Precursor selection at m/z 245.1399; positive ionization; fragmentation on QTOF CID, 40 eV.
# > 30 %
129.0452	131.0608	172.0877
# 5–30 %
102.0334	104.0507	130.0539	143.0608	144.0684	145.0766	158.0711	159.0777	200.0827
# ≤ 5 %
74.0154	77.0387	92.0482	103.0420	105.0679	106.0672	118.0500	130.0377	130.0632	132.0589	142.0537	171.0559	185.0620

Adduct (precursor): [M+H]+. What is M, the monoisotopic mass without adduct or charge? 244.1324. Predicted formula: C13H16N4O. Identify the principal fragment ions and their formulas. 200.0827 C11H10N3O+; 172.0877 C10H10N3+; 158.0711 C9H8N3+; 143.0608 C9H7N2+; 131.0608 C8H7N2+; 130.0539 C8H6N2+; 129.0452 C8H5N2+. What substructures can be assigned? amide, benzene ring. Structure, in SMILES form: CCNC(=O)CN(C)c1cnc2ccccc2n1. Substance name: N-ethyl-2-[methyl(quinoxalin-2-yl)amino]acetamide.
